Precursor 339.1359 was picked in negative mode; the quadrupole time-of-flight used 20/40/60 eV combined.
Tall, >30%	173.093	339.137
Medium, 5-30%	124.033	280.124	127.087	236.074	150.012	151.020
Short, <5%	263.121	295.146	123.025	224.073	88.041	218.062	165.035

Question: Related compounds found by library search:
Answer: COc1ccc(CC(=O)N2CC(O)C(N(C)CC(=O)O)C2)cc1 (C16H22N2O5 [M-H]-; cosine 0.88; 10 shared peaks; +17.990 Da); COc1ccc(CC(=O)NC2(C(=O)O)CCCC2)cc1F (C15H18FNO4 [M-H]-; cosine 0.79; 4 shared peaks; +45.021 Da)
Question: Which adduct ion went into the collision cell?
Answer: [M-H]-
Question: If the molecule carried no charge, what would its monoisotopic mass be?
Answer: 340.1435
Question: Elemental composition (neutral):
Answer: C16H21FN2O5
Question: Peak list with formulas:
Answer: 280.124 C14H17FN2O3-, 173.093 C7H13N2O3-, 124.033 C7H5FO-
Question: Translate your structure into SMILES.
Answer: COc1ccc(CC(=O)N2CC(O)C(N(C)CC(=O)O)C2)cc1F
Question: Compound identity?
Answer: 2-{[(4R)-1-[2-(3-fluoro-4-methoxyphenyl)acetyl]-4-hydroxypyrrolidin-3-yl](methyl)amino}acetic acid
